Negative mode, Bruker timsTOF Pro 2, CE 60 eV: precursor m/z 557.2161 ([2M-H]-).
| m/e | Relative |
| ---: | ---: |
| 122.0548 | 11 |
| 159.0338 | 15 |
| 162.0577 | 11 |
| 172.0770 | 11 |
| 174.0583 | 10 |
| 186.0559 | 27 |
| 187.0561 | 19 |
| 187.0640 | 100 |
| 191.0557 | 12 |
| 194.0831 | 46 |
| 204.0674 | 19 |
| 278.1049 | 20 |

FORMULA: C14H17NO5
SMILES: O(C)c1cc(OC)ccc1C(=O)N(CC(=O)O)C1CC1
